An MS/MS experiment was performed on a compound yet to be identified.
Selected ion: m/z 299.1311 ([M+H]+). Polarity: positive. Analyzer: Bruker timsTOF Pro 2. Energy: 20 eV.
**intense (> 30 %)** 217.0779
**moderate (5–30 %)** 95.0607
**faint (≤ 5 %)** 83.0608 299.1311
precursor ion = C16H16FN4O+
formula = C16H15FN4O
groups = benzene ring, pyridine, pyrazole, aryl fluoride
smiles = Cn1cc(CNc2ccc(Oc3ccc(F)cc3)cn2)cn1
